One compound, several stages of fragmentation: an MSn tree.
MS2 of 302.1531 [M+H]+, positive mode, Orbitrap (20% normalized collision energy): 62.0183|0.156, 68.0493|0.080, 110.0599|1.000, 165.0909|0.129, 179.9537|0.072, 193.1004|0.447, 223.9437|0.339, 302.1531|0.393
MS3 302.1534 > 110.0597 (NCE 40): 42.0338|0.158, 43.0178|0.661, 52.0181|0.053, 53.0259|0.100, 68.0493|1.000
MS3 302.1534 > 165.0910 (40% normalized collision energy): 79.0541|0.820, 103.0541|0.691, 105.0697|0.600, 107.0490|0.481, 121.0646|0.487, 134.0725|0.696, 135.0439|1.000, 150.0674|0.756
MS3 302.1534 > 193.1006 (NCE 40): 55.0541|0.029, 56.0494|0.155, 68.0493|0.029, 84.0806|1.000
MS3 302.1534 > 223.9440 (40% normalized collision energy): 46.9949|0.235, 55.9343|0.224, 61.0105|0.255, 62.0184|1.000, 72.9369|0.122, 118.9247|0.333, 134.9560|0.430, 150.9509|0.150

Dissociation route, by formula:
C13H24N3O3S+ -(C7H16N2O2S)-> C6H8NO+
C13H24N3O3S+ -(C6H7NO)-> C7H17N2O2S+
Formula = C13H23N3O3S
Smiles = O=S(C)(=O)N(C)C1CCCN(Cc2c(C)noc2C)C1
